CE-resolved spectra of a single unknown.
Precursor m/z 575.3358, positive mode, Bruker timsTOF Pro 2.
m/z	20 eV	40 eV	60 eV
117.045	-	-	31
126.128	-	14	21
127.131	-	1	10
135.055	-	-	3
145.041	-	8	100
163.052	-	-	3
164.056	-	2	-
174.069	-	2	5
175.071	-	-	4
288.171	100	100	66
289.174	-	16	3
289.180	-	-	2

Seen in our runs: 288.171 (C16H22N3O2+) tops the low-energy scan, 145.041 (C8H5N2O+) tops the high-energy scan.
- Which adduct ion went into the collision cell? [2M+H]+
- Note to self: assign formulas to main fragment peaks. 288.171 C16H22N3O2+, 145.041 C8H5N2O+, 126.128 C8H16N+, 117.045 C7H5N2+
- Give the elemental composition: C16H21N3O2
- Output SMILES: CCC1(CO)CCN(C(=O)c2ccc3cc[nH]c3n2)CC1
